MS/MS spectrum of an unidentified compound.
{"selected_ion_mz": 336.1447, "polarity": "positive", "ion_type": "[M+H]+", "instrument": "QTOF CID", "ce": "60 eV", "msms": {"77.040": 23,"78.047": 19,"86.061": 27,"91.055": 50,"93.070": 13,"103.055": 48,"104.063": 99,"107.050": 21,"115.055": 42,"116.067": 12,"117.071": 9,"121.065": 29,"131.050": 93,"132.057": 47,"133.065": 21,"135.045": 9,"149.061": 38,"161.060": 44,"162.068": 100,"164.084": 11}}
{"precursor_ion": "C17H22NO6+", "fragments": "162.068 C10H10O2+; 161.060 C10H9O2+; 132.057 C9H8O+; 131.050 C9H7O+; 115.055 C9H7+; 104.063 C8H8+; 103.055 C8H7+; 91.055 C7H7+", "diagnostic_ions": "91.055 = benzyl/tropylium, 77.040 = phenyl", "formula": "C17H21NO6", "smiles": "CC=Cc1ccc(OCC(=O)N2CCOCC2C(=O)O)c(OC)c1"}
